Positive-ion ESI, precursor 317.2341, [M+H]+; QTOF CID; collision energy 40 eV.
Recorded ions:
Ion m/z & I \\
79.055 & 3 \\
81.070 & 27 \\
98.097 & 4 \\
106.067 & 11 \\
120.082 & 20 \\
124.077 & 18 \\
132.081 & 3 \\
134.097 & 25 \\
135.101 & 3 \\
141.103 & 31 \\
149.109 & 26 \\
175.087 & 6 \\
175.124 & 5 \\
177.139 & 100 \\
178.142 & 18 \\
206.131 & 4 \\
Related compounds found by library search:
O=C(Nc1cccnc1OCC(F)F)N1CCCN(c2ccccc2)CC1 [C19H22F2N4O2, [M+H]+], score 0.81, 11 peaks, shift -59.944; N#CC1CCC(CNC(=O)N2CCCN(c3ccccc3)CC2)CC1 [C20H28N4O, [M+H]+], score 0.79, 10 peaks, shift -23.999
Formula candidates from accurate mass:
C18H28N4O (+1.6 ppm), C16H33N2O2P (-3.6 ppm), C13H28F4N4 (+5.7 ppm), C17H32O5 (+5.8 ppm), C11H25FN10 (+6.5 ppm); 10 CHNOPSFCl formulas within 10 ppm
So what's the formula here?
C18H28N4O
Which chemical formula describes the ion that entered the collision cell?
C18H29N4O+
Can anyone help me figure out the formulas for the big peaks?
177.139 C11H17N2+; 149.109 C9H13N2+; 141.103 C7H13N2O+; 134.097 C9H12N+; 124.077 C7H10NO+; 120.082 C8H10N+; 106.067 C7H8N+; 81.070 C6H9+
Inferred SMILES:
NCC1CCC(NC(=O)N2CCCN(c3ccccc3)CC2)C1
